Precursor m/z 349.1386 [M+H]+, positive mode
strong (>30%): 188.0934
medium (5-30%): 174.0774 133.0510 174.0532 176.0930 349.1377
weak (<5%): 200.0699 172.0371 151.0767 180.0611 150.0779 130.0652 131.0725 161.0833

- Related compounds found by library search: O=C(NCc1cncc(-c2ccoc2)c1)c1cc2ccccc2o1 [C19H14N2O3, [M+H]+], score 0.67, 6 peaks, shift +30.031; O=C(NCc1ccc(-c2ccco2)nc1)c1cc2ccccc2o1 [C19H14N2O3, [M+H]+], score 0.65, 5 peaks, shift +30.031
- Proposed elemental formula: C16H15F3N6
- Peak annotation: 200.0699 C10H9F3N+; 188.0934 C9H10N5+; 176.0930 C8H10N5+; 174.0774 C8H8N5+; 174.0532 C8H7F3N+; 172.0371 C8H5F3N+; 133.0510 C6H5N4+
- Compound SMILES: Cn1ncc2c(NC3CN(c4ccc(C(F)(F)F)cc4)C3)ncnc21
- Instrument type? Bruker timsTOF Pro 2
- CE: 40 eV
- Collision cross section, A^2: 172.8
